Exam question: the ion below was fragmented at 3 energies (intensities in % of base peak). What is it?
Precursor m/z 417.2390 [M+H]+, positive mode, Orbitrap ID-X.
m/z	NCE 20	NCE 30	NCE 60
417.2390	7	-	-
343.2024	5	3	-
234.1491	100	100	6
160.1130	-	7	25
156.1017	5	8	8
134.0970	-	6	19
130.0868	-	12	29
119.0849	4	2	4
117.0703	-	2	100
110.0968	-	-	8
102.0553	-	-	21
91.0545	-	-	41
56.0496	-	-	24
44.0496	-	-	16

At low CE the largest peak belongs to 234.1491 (C14H20NO2+); by high CE, 117.0703 (C9H9+) is largest.
Fragment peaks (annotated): 234.1491 C14H20NO2+; 160.1130 C11H14N+; 134.0970 C9H12N+; 130.0868 C6H12NO2+; 117.0703 C9H9+; 102.0553 C4H8NO2+; 91.0545 C7H7+; 56.0496 C3H6N+. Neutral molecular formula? C23H32N2O5. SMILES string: C(C)OC(=O)C(CCc1ccccc1)NC(C)C(=O)N1C(C(=O)O)CC2CCCC21. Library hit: Ramipril (Altace).
